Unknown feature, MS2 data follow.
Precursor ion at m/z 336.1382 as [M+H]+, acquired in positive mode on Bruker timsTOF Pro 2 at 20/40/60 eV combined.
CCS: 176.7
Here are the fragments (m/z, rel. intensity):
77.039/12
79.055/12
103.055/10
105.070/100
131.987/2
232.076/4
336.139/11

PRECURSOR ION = C16H22N3O3S+
FRAGMENTS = 105.070 C8H9+, 103.055 C8H7+, 79.055 C6H7+, 77.039 C6H5+
FORMULA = C16H21N3O3S
SMILES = O=S(=O)(CC1CCCC1)c1nnc(O)n1CCc1ccccc1
